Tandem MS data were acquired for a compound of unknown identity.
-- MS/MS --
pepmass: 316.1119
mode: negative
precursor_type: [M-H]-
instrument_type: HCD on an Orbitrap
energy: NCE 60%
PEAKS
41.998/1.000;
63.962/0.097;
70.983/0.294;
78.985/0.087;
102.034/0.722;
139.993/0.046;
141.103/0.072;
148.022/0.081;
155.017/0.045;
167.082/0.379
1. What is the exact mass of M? 317.1198
2. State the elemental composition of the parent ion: C16H18N3O2S-
3. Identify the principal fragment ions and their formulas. 167.082 C8H11N2O2-; 148.022 C8H6NS-; 41.998 CNO-
4. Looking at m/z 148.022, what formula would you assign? C8H6NS-
5. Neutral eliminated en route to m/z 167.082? C8H7NS
6. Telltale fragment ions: 41.998 = cyanate
7. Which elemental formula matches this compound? C16H19N3O2S
8. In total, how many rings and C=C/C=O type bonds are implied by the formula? 9
9. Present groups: amide, benzene ring
10. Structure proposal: NC(=O)C1CCCCC1NC(=O)Cc1nsc2ccccc12
